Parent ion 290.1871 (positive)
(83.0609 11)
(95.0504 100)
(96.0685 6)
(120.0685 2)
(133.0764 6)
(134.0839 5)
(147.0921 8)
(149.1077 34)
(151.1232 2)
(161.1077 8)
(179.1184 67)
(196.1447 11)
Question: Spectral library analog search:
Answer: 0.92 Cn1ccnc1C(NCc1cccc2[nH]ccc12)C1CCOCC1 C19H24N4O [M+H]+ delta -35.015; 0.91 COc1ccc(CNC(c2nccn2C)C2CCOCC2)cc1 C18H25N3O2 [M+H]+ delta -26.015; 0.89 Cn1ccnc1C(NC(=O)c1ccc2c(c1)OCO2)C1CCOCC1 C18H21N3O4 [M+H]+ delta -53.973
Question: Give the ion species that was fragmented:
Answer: [M+H]+
Question: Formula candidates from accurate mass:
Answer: C16H23N3O2 (+2.8 ppm), C11H23F4N3O (+7.3 ppm), C9H20FN9O (+8.1 ppm), C13H27N3O2S (-8.9 ppm), C11H21F2N7 (-9.8 ppm); 10 CHNOPSFCl formulas within 10 ppm
Question: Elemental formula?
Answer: C16H23N3O2
Question: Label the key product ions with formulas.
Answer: 179.1184 C10H15N2O+, 149.1077 C9H13N2+, 95.0504 C6H7O+
Question: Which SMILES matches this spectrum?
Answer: Cc1ccc(CNC(c2nccn2C)C2CCOCC2)o1
Question: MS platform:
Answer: Bruker timsTOF Pro 2
Question: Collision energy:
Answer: 20/40/60 eV combined
Question: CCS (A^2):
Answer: 167.1
